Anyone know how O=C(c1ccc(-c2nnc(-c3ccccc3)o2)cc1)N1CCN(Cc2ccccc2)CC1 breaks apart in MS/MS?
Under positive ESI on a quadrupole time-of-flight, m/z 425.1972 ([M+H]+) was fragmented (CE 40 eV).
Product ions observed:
mass      I(rel)    Ion
90.0344   25        C6H4N+
91.0547   999       C7H7+
105.0343  25        C7H5O+
118.0297  23        C7H4NO+
146.0245  21
165.0703  61
221.0712  28        C14H9N2O+
249.0663  811       C15H9N2O2+
318.1243  24        C19H16N3O2+
